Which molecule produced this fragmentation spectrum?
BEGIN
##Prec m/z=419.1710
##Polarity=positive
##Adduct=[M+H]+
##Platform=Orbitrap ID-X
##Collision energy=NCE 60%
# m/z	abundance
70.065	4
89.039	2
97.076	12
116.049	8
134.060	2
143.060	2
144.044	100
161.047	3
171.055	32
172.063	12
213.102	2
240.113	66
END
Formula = C23H22N4O4
Smiles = CCCc1nnc(-c2cc3ccccc3n2CC(=O)Nc2ccc3c(c2)OCCO3)o1
